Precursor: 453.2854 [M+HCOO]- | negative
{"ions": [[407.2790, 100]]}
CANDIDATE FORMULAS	C24H40O5 (-0.9 ppm), C25H41FOS (+2.4 ppm), C17H40N6O3S (-2.6 ppm), C25H36N4O (-4.2 ppm); 14 CHNOPSFCl formulas within 5 ppm
FORMULA	C24H40O5
FRAGMENTS	407.2790 C24H39O5-
CLASS	Lipids and lipid-like molecules > Steroids and steroid derivatives > Bile acids, alcohols and derivatives
NP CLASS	Terpenoids > Steroids > Cholane steroids
GROUPS	carboxylic acid; alcohol; steroid-type tetracycle
SMILES	CC(CCC(=O)O)C1CCC2C3C(O)CC4CC(O)CCC4(C)C3CC(O)C12C
NAME	cholic acid
REPORTED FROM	Homo sapiens, Caenorhabditis elegans
INSTRUMENT	Orbitrap ID-X
COLLISION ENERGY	20% (normalized)
